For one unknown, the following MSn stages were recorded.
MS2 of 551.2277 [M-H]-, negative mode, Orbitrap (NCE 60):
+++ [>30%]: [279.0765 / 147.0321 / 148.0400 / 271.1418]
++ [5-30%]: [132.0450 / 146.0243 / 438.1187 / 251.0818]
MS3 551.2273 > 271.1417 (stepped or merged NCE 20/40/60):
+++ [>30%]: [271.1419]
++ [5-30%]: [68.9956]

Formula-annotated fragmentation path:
C30H30F3N4O3- -(C16H12N2O3)-> C14H18F3N2-
FORMULA	C30H31F3N4O3
CLASS	Benzenoids > Benzene and substituted derivatives > Anilides
SMILES	CCN1CCN(Cc2ccc(C(=O)Nc3ccc(C)c(Oc4ccc5c(c4)CC(=O)N5)c3)cc2C(F)(F)F)CC1
NAME	DDR1-IN-1
